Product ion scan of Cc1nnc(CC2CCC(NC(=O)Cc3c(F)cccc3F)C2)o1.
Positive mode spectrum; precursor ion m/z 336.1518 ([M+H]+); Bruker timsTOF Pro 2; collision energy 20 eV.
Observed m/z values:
126.0915 4 C7H12NO+
127.0362 2 C7H5F2+
165.1027 71 C9H13N2O+
172.0563 2 C11H7FN+
182.1293 52 C9H16N3O+
211.0680 8
336.1526 100 C17H20F2N3O2+
CCS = 175.5
